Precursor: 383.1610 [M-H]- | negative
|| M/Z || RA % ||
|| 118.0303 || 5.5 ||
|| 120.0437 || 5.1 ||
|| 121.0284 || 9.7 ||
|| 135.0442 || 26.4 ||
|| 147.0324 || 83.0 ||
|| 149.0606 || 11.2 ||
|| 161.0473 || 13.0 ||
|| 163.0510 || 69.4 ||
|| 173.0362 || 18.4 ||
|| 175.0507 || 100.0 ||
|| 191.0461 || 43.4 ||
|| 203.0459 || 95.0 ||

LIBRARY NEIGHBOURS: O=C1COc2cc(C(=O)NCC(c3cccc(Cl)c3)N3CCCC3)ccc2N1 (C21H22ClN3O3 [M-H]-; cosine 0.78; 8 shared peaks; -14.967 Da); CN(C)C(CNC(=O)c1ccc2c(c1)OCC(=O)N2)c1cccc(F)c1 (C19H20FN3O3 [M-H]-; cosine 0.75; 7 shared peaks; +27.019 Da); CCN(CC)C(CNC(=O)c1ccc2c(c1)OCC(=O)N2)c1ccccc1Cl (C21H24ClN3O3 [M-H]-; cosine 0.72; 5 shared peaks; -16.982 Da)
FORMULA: C21H24N2O5
FRAGMENTS: 203.0459 C10H7N2O3-, 191.0461 C9H7N2O3-, 175.0507 C9H7N2O2-, 163.0510 C8H7N2O2-, 147.0324 C8H5NO2-
SMILES: CCOc1ccc(CCNC(=O)c2ccc3c(c2)OCC(=O)N3)cc1OCC
INSTRUMENT: Bruker timsTOF Pro 2
COLLISION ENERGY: 60 eV
CCS: 203.0
